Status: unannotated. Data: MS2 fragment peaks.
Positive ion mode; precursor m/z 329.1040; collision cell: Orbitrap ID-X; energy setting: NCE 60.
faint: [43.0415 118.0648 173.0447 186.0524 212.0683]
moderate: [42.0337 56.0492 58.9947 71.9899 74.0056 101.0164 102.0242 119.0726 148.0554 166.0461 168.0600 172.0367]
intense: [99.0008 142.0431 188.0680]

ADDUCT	[M+H]+
FORMULA	C14H15F3N4S
SMILES	Cc1nnc(N2CCN(c3cccc(C(F)(F)F)c3)CC2)s1
